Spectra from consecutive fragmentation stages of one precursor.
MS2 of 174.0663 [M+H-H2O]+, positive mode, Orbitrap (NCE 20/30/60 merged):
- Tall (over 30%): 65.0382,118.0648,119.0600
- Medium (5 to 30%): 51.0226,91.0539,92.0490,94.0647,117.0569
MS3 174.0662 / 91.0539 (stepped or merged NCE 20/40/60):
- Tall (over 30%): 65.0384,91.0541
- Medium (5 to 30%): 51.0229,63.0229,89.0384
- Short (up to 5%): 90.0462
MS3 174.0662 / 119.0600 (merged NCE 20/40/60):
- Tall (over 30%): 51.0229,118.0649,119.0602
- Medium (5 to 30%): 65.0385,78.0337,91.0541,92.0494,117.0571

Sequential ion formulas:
C9H8N3O+, minus C2HNO gives C7H7N2+
Question: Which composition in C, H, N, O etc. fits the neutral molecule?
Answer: C9H9N3O2
Question: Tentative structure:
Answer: Cn1ccc(-c2cc(C(=O)O)[nH]n2)c1
